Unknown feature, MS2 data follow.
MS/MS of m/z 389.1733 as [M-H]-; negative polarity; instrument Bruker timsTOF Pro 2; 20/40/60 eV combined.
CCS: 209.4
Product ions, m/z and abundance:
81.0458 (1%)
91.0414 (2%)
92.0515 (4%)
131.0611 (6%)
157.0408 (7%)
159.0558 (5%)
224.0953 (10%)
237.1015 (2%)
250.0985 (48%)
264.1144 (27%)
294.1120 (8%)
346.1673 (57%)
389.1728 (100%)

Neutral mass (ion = [M-H]-): 389.1733 + 1.0073 = 390.1806 Da.
A 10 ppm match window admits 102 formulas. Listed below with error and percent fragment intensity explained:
C12H24FN10O2P +0.1 ppm, 100%
C13H24ClFN10O -0.3 ppm, 100%
C21H22N6O2 +0.4 ppm, 100%
C18H23FN6O3 -2.5 ppm, 100%
Tied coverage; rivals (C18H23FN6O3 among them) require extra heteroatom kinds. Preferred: C21H22N6O2, +0.4 ppm, RDBE 14.
Annotated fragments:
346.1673 C20H20N5O-, loss of isocyanic acid (CHNO)
294.1120 C16H14N4O2-, loss of C5H7N2
264.1144 C16H14N3O-, loss of C5H7N3O
250.0985 C15H12N3O-, loss of C6H9N3O
159.0558 C9H7N2O-, loss of C12H14N4O
157.0408 C9H5N2O-, loss of C12H16N4O
131.0611 C8H7N2-, loss of C13H14N4O2
Which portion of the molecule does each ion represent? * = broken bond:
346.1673 *N1CCc2ccc(NC(=O)c3ccc(NCc4nccn4C)cc3)cc21
294.1120 *Nc1ccc(C(=O)Nc2ccc3c(c2)N(C(N)=O)CC3)cc1
264.1144 *CNc1ccc(C(=O)Nc2ccc3c(c2)N(*)CC3)cc1
250.0985 *Nc1ccc(C(=O)Nc2ccc3c(c2)N(*)CC3)cc1
Verdict: Cn1ccnc1CNc1ccc(C(=O)Nc2ccc3c(c2)N(C(N)=O)CC3)cc1 (formula C21H22N6O2).
